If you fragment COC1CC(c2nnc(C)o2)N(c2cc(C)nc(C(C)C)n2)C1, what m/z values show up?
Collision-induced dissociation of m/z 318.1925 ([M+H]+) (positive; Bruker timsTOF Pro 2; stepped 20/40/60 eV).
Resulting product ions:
BEGIN PEAKS
318.1941 (100) "C16H24N5O2+"
202.1343 (33) "C12H16N3+"
178.0980 (32) "C9H12N3O+"
234.1606 (14) "C13H20N3O+"
163.0741 (10)
162.0666 (9) "C8H8N3O+"
186.1030 (6) "C11H12N3+"
109.0765 (5) "C6H9N2+"
136.0968 (5)
176.1188 (5) "C10H14N3+"
187.1104 (4)
135.0867 (4)
193.1214 (4)
277.1664 (3)
164.1189 (3) "C9H14N3+"
204.1486 (3) "C12H18N3+"
208.1448 (3) "C11H18N3O+"
121.0766 (2) "C7H9N2+"
END PEAKS
CCS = 179.1
